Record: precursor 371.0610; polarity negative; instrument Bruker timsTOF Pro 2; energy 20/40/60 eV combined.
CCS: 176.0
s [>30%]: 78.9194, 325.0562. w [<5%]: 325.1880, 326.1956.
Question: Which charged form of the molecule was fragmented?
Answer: [M+HCOO]-
Question: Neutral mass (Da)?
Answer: 326.0630
Question: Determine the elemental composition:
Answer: C14H19BrN2O2
Question: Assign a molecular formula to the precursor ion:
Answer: C15H20BrN2O4-
Question: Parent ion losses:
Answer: CH2O2 (formic acid from the adduct) to 325.0562
Question: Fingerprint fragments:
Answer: 78.9194 = bromide
Question: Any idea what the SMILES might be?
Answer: CCC(Cc1ccccc1Br)C(=O)NCCC(N)=O
